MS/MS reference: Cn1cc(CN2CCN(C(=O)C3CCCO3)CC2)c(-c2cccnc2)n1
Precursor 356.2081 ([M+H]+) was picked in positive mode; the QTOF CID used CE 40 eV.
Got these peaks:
mz,intensity,formula
105.046,5,C6H5N2+
131.061,10,C8H7N2+
143.061,13,C9H7N2+
145.076,9,C9H9N2+
155.061,3,C10H7N2+
156.066,2,
157.064,5,
172.088,100,C10H10N3+
174.103,5,C10H12N3+
